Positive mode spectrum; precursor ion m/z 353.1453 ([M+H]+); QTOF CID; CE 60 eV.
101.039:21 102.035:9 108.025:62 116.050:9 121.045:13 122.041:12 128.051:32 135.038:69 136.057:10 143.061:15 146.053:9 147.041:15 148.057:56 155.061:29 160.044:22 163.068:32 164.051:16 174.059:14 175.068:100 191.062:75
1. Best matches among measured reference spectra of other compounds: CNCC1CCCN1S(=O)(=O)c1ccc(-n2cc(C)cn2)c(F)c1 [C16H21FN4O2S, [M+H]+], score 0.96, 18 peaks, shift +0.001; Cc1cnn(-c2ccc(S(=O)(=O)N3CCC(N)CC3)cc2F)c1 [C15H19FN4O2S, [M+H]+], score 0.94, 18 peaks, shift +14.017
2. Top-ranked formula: C16H21FN4O2S
3. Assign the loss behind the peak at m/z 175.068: C6H14N2O2S
4. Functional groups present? primary amine, sulfonamide, benzene ring, piperidine, pyrazole, aryl fluoride
5. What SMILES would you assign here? Cc1cnn(-c2ccc(S(=O)(=O)N3CCC(CN)CC3)cc2F)c1
6. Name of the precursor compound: 1-{1-[3-fluoro-4-(4-methyl-1H-pyrazol-1-yl)benzenesulfonyl]piperidin-4-yl}methanamine
